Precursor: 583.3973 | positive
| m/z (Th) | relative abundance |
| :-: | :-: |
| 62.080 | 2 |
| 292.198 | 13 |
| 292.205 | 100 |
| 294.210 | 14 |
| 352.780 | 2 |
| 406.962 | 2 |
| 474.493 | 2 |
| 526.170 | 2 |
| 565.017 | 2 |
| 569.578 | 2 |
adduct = [2M+H]+
formula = C16H25N3O2
instrument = Bruker timsTOF Pro 2
collision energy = 20 eV
ccs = 229.9
